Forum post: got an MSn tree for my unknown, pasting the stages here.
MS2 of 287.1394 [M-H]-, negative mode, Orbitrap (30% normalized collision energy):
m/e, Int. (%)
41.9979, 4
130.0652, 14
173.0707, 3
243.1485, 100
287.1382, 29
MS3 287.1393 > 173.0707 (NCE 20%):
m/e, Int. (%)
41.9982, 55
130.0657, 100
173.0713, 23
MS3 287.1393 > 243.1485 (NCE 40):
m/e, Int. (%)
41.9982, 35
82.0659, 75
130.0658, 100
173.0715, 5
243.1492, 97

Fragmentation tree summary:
C16H19N2O3- -(C6H10O2)-> C10H9N2O-
C16H19N2O3- -(CO2)-> C15H19N2O-
Question: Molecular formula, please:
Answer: C16H20N2O3
Question: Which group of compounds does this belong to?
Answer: Organic acids and derivatives > Carboxylic acids and derivatives
Question: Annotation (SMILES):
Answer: C(C)(CC)C(NC(=O)c1ccc2c(ccn2C)c1)C(=O)O
Question: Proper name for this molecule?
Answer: (2S,3R)-3-methyl-2-(1-methyl-1H-indole-5-carboxamido)pentanoic acid
